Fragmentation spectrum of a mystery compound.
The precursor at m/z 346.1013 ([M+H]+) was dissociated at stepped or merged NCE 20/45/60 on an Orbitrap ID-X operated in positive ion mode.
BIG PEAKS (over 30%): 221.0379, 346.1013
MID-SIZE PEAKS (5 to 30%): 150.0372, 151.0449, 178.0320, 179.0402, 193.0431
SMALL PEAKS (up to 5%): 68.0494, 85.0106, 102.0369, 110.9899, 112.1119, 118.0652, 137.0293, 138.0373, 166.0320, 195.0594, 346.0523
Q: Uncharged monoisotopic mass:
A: 345.0947
Q: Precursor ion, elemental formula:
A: C17H17FN3O2S+
Q: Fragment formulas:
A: 221.0379 C10H9N2O2S+; 193.0431 C9H9N2OS+; 179.0402 C9H9NOS+; 178.0320 C9H8NOS+; 166.0320 C8H8NOS+; 151.0449 C8H9NS+; 150.0372 C8H8NS+; 138.0373 C7H8NS+
Q: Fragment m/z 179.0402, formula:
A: C9H9NOS+
Q: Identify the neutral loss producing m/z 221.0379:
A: C7H8FN
Q: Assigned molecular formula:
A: C17H16FN3O2S
Q: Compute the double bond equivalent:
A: 11
Q: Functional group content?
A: urea, benzene ring, furan, thiazole, aryl fluoride
Q: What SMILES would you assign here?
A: N(Cc1ccc(F)cc1)C(=O)NCc1sc(-c2ccco2)nc1C
